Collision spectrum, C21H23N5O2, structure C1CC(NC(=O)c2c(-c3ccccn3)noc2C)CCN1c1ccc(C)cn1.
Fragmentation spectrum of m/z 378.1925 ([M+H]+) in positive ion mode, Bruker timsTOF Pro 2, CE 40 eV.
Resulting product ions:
78.0342 5 C5H4N+
92.0500 4 C6H6N+
117.0461 6 C7H5N2+
121.0766 100 C7H9N2+
145.0406 45 C8H5N2O+
147.0925 14 C9H11N2+
159.0564 5 C9H7N2O+
173.1084 3 C11H13N2+
175.1240 36 C11H15N2+
186.0669 3 C10H8N3O+
187.0508 76 C10H7N2O2+
Ion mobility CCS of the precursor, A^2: 191.7
